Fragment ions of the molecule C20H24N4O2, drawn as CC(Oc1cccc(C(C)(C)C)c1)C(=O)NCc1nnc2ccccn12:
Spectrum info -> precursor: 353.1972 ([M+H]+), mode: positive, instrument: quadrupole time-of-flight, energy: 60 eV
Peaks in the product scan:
# mz	I
78.034	17
91.054	3
93.045	18
94.052	6
95.060	3
105.070	3
119.060	3
120.056	58
132.056	29
144.056	3
145.063	2
146.072	63
147.067	100
174.067	3
203.093	3
